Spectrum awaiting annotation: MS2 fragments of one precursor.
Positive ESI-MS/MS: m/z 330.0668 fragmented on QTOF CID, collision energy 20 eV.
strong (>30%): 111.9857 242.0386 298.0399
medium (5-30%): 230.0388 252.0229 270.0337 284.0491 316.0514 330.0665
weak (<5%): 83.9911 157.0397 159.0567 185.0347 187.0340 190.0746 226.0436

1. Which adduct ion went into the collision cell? [M+H]+
2. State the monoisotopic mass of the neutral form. 329.0583
3. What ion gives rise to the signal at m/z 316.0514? C13H10N5O3S+
4. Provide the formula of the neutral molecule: C14H11N5O3S
5. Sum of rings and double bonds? 12
6. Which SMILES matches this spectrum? COC(=O)c1cn(-c2cccc(NC(=O)c3cscn3)c2)nn1
